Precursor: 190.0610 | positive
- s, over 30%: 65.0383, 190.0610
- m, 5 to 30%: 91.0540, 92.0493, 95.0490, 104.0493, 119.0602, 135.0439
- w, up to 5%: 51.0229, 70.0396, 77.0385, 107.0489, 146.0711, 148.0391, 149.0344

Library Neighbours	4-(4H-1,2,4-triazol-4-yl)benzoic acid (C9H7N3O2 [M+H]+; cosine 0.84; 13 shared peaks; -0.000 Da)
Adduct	[M+H]+
Neutral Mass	189.0538
Candidate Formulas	C9H7N3O2 (-0.5 ppm), C6H11ClF3N (+2.7 ppm)
Formula	C9H7N3O2
Precursor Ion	C9H8N3O2+
Fragments	107.0489 C7H7O+; 95.0490 C6H7O+; 77.0385 C6H5+; 70.0396 C2H4N3+
Diagnostic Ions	77.0385 = phenyl
Smiles	c1ncnn1-c1ccc(C(=O)O)cc1
Instrument	Orbitrap ID-X, MSn scans merged into one pseudo-MS2
Collision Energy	NCE 20/40/45/60 merged
